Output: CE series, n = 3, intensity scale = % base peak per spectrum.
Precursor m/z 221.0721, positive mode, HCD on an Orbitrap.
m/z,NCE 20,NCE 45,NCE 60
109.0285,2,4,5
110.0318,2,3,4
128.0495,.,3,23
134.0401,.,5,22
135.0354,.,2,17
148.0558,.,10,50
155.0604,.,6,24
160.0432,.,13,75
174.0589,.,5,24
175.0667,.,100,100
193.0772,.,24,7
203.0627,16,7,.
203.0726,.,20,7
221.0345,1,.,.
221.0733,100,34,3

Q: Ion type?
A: [M+H]+
Q: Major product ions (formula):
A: 193.0772 C10H10FN2O+; 175.0667 C10H8FN2+; 174.0589 C10H7FN2+; 160.0432 C9H5FN2+; 155.0604 C10H7N2+
Q: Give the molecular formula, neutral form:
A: C11H9FN2O2
Q: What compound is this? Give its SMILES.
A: c1(C(=O)O)cc(F)cc2nc(C)c(C)nc12
